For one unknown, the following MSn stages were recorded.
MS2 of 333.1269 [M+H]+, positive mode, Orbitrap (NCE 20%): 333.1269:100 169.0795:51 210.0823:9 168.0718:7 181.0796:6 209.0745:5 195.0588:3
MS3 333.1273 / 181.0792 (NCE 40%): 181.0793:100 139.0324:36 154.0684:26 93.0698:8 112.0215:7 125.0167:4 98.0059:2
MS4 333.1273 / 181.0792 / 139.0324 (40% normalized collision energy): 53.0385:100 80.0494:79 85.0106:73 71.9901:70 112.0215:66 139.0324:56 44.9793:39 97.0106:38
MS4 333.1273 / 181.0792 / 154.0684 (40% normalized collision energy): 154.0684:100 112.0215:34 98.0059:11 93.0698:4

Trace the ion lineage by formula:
C17H21N2O3S+, minus C8H8O3 gives C9H13N2S+, minus C3H6 gives C6H7N2S+
C17H21N2O3S+, minus C8H8O3 gives C9H13N2S+, minus CHN gives C8H12NS+
State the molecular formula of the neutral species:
C17H20N2O3S
Any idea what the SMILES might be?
COc1ccc(OCC(=O)Nc2nc3c(s2)CC(C)CC3)cc1
